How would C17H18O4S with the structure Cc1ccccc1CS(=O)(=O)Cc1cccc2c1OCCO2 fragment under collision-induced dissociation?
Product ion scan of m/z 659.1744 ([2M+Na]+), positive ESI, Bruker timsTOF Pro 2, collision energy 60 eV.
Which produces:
**Big peaks, over 30%** 149.060 [C9H9O2+]	223.017
**Mid-size peaks, 5 to 30%** 254.061	341.082 [C17H18NaO4S+]
**Small peaks, up to 5%** 97.101	172.049 [C9H9NaO2+]
CCS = 243.1
